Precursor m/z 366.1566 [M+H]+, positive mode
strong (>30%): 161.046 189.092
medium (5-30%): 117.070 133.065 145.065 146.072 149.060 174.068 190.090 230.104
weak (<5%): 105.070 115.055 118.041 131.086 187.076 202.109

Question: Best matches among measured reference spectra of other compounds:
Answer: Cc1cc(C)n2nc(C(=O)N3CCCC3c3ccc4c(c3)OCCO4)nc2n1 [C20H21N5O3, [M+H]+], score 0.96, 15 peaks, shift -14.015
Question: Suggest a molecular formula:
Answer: C19H19N5O3
Question: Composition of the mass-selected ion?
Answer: C19H20N5O3+
Question: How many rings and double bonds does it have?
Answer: 13
Question: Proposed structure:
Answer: Cc1ccnc2nc(C(=O)N3CCCC3c3ccc4c(c3)OCCO4)nn12
Question: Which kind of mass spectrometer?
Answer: Bruker timsTOF Pro 2
Question: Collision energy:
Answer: 40 eV
Question: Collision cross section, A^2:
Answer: 181.8
